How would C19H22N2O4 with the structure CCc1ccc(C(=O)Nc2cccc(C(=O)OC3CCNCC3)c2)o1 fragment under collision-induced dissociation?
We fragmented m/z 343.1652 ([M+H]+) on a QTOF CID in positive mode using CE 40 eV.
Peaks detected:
+++ [over 30%]: 84.081; 242.082; 123.045
++ [5 to 30%]: 186.055; 214.087; 158.061; 186.092
+ [up to 5%]: 260.092; 158.097; 82.065; 196.076; 67.054
